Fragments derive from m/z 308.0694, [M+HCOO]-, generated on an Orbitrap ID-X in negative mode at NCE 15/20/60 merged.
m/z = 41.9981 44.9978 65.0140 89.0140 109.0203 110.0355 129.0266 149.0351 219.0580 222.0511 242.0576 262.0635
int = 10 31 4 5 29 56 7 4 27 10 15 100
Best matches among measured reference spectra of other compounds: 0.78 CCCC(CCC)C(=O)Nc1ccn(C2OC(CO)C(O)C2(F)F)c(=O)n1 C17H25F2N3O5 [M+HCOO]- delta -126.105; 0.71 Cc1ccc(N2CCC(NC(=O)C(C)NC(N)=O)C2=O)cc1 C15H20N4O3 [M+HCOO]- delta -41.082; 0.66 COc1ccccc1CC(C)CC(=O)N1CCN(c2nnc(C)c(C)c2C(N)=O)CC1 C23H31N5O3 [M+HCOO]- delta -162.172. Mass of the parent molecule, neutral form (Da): 263.0718. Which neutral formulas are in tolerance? C9H11F2N3O4 (-2.1 ppm), C9H15Cl2N5 (+2.8 ppm), C9H14ClF4NO (+4.5 ppm); 15 CHNOPSFCl formulas within 5 ppm. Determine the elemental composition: C9H11F2N3O4. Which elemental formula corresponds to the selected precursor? C10H12F2N3O6-. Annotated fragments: 262.0635 C9H10F2N3O4-; 242.0576 C9H9FN3O4-; 222.0511 C9H8N3O4-; 219.0580 C8H9F2N2O3-; 110.0355 C4H4N3O-. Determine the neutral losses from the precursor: CH2O2 (formic acid from the adduct) to 262.0635. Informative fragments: 41.9981 = cyanate. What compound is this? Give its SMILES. n1c(N)ccn(C2OC(CO)C(O)C2(F)F)c1=O. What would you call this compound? gemcitabine. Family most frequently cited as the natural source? Trichocomaceae.
